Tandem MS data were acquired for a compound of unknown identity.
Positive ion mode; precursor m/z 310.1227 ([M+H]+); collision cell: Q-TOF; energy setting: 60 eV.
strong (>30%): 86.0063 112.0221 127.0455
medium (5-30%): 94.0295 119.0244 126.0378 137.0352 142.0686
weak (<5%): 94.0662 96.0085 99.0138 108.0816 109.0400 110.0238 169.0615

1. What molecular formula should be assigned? C14H19N3O3S
2. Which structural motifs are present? ester, methoxy, urea, thiazole
3. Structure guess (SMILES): COC(=O)C1=C(C)NC(=O)NC1c1cnc(C(C)(C)C)s1
